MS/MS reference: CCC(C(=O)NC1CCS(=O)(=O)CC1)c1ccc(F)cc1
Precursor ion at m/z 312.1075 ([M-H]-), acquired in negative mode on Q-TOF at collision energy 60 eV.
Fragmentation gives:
(63.9635,13) [O2S-], (95.0304,9) [C6H4F-], (95.0337,12), (101.0406,100), (121.0455,24) [C8H6F-], (121.0491,6), (135.0614,5) [C9H8F-]
Collision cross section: 172.0
